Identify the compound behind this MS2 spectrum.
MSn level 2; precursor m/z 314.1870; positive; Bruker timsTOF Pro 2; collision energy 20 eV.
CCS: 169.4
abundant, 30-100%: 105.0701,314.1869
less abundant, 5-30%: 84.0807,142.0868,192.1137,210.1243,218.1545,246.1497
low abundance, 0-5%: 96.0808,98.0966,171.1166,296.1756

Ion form [M+H]+; neutral M computed as 314.1870 - 1.0073 = 313.1797.
25 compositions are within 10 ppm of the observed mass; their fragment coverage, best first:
C18H23N3O2 +2.2 ppm, 100%
C11H23N9S 0.0 ppm, 86%
C13H24ClN7 +5.0 ppm, 85%
C15H24FN3O3 -1.4 ppm, 83%
C15H27N3O2S -8.5 ppm, 83%
C11H23N9S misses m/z 296.1756; C18H23N3O2 gets it as C18H22N3O+.
On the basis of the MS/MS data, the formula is C18H23N3O2 (+2.2 ppm; 9 rings and double bonds).
Subformula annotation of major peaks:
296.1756 C18H22N3O+, loss of water (H2O)
246.1497 C15H20NO2+, loss of C3H4N2
218.1545 C14H20NO+, loss of C4H4N2O
210.1243 C10H16N3O2+, loss of C8H8
192.1137 C10H14N3O+, loss of C8H10O
142.0868 C7H12NO2+, loss of C11H12N2
105.0701 C8H9+, loss of C10H15N3O2
98.0966 C6H12N+, loss of C12H12N2O2
84.0807 C5H10N+, loss of C13H14N2O2; tetrahydropyridinium (piperidine type)
Annotated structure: 2-(2-phenylethoxy)-1-[3-(1H-pyrazol-1-yl)piperidin-1-yl]ethan-1-one (C18H23N3O2), O=C(COCCc1ccccc1)N1CCCC(n2cccn2)C1
